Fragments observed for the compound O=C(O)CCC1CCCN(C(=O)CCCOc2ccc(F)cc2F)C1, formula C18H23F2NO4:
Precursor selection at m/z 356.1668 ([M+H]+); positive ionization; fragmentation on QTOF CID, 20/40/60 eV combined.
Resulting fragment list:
mass: 81.071 95.086 96.082 123.082 138.093 140.108 143.031 157.048 158.119 166.087 199.057 226.145 356.167
Abund: 4 7 36 4 5 78 3 3 22 2 6 82 100
ion: [C6H9+] [C7H11+] [C6H10N+] - - [C8H14NO+] [C7H5F2O+] [C8H7F2O+] [C8H16NO2+] - [C10H9F2O2+] - [C18H24F2NO4+]
